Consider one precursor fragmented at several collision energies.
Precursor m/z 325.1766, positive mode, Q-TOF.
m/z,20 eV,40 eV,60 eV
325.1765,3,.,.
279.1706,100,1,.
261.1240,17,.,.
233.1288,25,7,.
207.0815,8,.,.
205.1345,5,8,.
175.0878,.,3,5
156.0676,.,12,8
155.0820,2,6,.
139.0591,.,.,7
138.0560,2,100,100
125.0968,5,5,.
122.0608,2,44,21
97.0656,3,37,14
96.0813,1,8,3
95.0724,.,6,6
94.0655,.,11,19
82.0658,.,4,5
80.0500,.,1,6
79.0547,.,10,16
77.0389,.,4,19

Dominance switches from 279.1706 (C15H23N2O3+) to 138.0560 (C7H8NO2+) across the collision energy range.
Adduct	[M+H]+
Fragments	279.1706 C15H23N2O3+; 261.1240 C14H17N2O3+; 233.1288 C13H17N2O2+; 156.0676 C7H10NO3+; 138.0560 C7H8NO2+; 122.0608 C7H8NO+; 97.0656 C6H9O+; 94.0655 C6H8N+
Formula	C16H24N2O5
Smiles	CCOC1CC(NC(=O)c2cc(C(C)C)on2)(C(=O)O)C1(C)C
Name	3-ethoxy-2,2-dimethyl-1-[5-(propan-2-yl)-1,2-oxazole-3-amido]cyclobutane-1-carboxylic acid
